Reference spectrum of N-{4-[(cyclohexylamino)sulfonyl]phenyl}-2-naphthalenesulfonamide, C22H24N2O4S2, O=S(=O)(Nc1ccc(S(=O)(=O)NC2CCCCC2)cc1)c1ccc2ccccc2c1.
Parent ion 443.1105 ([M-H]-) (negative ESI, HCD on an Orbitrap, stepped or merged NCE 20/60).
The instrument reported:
122.0243 / 735
191.0168 / 160
216.0815 / 52
217.0894 / 52
218.0972 / 165
281.0515 / 999 C16H11NO2S-
282.0595 / 191 C16H12NO2S-
443.1106 / 774 C22H23N2O4S2-
